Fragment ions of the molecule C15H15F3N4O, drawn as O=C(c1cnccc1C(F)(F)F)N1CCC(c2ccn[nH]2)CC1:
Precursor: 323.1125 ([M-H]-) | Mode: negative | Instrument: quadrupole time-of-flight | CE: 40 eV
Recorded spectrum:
126.016 ... 3 C6H2F2N- / 145.040 ... 7 C8H5N2O- / 146.022 ... 100 C6H3F3N- / 195.037 ... 6
